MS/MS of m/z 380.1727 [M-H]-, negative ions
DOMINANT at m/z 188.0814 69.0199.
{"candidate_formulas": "C12H24F5N5O3 (+0.1 ppm), C20H23N5O3 (-0.3 ppm), C12H27N7O5S (+1.4 ppm), C16H27F3N3O2P (+1.8 ppm); 29 CHNOPSFCl formulas within 5 ppm", "formula": "C20H23N5O3", "smiles": "COc1ccc(CCNC(=O)C(Cc2ccccc2)n2cnnn2)cc1OC", "instrument": "Orbitrap ID-X", "collision_energy": "15% (normalized)"}
